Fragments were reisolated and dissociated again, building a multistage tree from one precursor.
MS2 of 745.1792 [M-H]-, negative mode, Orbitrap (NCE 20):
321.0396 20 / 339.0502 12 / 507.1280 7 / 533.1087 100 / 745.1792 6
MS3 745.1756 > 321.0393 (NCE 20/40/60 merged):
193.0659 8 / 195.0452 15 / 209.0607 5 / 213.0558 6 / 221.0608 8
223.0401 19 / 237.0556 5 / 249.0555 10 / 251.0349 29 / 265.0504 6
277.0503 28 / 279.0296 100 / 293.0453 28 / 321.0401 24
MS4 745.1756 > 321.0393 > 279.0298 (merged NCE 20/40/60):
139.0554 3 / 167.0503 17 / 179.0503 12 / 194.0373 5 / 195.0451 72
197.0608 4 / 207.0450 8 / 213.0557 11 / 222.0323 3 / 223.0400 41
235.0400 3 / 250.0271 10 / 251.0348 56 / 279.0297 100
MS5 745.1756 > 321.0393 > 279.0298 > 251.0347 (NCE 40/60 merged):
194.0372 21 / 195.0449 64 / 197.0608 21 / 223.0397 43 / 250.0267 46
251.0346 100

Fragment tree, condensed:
C38H33O16- -(C20H24O10)-> C18H9O6- -(C2H2O)-> C16H7O5- -(CO)-> C15H7O4-
Question: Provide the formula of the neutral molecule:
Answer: C38H34O16
Question: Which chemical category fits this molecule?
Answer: Phenylpropanoids and polyketides > 2-arylbenzofuran flavonoids
Question: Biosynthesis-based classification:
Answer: Shikimates and Phenylpropanoids; Lignans; Neolignans
Question: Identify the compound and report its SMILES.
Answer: COC(=O)C(Cc1ccc(O)c(O)c1)OC(=O)C=Cc1ccc(O)c2c1C(C(=O)OC(Cc1ccc(O)c(O)c1)C(=O)OC)C(c1ccc(O)c(O)c1)O2
Question: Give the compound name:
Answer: Dimethyl lithospermate B
Question: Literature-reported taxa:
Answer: Salvia przewalskii, Cynoglossum stylosum
